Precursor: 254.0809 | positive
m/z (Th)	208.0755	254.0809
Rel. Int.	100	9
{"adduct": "[M+H]+", "neutral_mass": "253.0739", "formula": "C15H11NO3", "fragments": "208.0755 C14H10NO+", "groups": "carboxylic acid; benzene ring", "smiles": "O=C(O)Cc1cccc2oc(-c3ccccc3)nc12", "instrument": "Orbitrap ID-X", "collision_energy": "NCE 20"}
